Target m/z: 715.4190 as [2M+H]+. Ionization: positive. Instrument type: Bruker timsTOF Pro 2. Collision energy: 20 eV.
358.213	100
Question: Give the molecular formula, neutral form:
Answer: C20H27N3O3
